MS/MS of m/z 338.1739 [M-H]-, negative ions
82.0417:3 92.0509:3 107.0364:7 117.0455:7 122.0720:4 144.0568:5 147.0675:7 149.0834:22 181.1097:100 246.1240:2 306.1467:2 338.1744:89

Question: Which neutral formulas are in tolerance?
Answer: C17H21N7O (+1.2 ppm), C15H31FNO2PS (+4.3 ppm), C16H28F3NOS (-9.4 ppm); 33 CHNOPSFCl formulas within 10 ppm
Question: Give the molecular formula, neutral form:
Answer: C17H21N7O
Question: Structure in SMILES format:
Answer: COC1CC(c2nc(C)n[nH]2)N(Cc2cnn(-c3ccccc3)n2)C1
Question: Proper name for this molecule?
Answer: 4-{[(2S,4R)-4-methoxy-2-(3-methyl-1H-1,2,4-triazol-5-yl)pyrrolidin-1-yl]methyl}-2-phenyl-2H-1,2,3-triazole
Question: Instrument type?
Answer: Bruker timsTOF Pro 2
Question: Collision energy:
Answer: 20/40/60 eV combined
Question: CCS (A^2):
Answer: 190.6
